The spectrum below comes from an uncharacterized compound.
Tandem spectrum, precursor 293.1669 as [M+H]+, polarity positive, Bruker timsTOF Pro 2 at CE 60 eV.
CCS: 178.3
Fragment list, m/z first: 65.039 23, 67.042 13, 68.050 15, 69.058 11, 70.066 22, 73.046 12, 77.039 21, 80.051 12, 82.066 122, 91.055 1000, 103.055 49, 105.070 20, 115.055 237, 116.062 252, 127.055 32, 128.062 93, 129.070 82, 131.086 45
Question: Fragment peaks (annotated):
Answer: 116.062 C9H8+; 115.055 C9H7+; 91.055 C4H8FO+
Question: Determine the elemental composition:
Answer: C16H21FN2O2
Question: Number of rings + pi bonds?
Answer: 7
Question: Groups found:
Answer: alcohol; urea; benzene ring; pyrrolidine
Question: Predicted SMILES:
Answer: O=C(NC1CC(c2ccccc2)C1)N1CCC(F)(CO)C1
